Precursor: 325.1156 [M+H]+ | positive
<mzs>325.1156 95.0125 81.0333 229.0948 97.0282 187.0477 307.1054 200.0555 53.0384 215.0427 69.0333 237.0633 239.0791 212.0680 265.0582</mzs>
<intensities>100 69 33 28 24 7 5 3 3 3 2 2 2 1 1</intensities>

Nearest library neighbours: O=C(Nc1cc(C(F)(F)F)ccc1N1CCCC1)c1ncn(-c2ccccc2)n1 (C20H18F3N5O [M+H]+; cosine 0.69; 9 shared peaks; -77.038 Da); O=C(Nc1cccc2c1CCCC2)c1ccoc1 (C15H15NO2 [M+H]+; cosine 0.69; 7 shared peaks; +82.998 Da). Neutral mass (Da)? 324.1086. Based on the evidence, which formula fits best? C16H15F3N2O2. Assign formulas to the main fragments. 307.1054 C16H14F3N2O+, 229.0948 C11H12F3N2+, 187.0477 C8H6F3N2+, 97.0282 C5H5O2+, 95.0125 C5H3O2+. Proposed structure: O=C(Nc1cc(C(F)(F)F)ccc1N1CCCC1)c1ccco1. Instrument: Orbitrap ID-X. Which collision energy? stepped or merged NCE 20/30/45/60.
